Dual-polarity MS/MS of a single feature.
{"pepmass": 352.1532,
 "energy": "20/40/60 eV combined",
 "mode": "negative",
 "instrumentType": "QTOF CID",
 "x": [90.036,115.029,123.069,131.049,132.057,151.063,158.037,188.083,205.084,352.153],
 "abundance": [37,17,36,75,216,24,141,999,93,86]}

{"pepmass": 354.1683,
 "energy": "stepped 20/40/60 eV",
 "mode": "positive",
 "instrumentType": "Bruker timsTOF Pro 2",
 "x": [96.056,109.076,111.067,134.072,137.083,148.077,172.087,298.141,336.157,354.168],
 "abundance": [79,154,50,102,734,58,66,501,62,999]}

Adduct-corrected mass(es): 353.1605 from 352.1532 as [M-H]-; 353.1610 from 354.1683 as [M+H]+.
Proposed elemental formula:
C17H19N7O2
Exercise: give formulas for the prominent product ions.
from the [M-H]- precursor, 205.084 C8H9N6O-, 188.083 C10H10N3O-, 158.037 C8H4N3O-, 132.057 C7H6N3-, 131.049 C9H7O-
Output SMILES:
c1ccc(NC(=O)CC)cc1-c1noc(C2Cn3cnnc3CN2C)n1
What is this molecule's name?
N-[3-(5-{7-methyl-5H,6H,7H,8H-[1,2,4]triazolo[4,3-a]pyrazin-6-yl}-1,2,4-oxadiazol-3-yl)phenyl]propanamide
